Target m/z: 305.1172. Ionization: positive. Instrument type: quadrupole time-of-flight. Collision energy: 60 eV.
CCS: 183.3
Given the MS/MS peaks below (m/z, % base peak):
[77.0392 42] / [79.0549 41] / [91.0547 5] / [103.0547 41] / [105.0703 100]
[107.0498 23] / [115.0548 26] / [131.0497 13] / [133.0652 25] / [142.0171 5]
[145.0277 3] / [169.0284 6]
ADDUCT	[M+H]+
NEUTRAL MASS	304.1091
PRECURSOR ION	C15H18ClN4O+
FRAGMENTS	105.0703 C8H9+, 79.0549 C6H7+, 77.0392 C6H5+
DIAGNOSTIC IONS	91.0547 = benzyl/tropylium; 77.0392 = phenyl
FORMULA	C15H17ClN4O
RDBE	9
GROUPS	benzene ring; pyrimidine; aryl chloride
SMILES	CCOc1ccc(C2CC2Nc2ncnc(N)c2Cl)cc1
